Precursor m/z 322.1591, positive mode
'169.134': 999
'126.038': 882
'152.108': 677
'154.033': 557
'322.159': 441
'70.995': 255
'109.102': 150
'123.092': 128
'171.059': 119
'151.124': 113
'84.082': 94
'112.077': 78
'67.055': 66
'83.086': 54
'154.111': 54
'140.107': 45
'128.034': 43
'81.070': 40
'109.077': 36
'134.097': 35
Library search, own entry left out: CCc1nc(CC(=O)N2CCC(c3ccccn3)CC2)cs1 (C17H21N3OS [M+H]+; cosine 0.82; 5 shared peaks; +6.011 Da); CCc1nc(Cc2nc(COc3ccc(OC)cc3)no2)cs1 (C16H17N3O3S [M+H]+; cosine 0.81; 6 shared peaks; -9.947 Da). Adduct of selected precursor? [M+H]+. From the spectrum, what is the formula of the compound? C16H23N3O2S. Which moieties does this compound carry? thiazole. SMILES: CCc1nc(Cc2nc(C3CCOC3C(C)(C)C)no2)cs1. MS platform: Bruker timsTOF Pro 2. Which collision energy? 20/40/60 eV combined. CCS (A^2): 177.3.
